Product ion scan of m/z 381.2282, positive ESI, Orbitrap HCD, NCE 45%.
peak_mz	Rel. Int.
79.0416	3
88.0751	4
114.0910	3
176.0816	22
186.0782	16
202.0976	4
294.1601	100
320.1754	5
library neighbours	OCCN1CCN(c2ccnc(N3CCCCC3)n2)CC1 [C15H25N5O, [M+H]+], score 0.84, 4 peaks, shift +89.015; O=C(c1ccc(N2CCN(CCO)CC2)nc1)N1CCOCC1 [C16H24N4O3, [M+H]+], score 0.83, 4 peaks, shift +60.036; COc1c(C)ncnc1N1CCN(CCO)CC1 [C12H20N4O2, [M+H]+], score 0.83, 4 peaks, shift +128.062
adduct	[M+H]+
formula	C22H28N4O2
class	Piperazines
smiles	Cc1cccc(C2CC(=O)c3c(C)nc(N4CCN(CCO)CC4)nc3C2)c1
name	2-[4-(2-hydroxyethyl)piperazin-1-yl]-4-methyl-7-(3-methylphenyl)-7,8-dihydroquinazolin-5(6H)-one
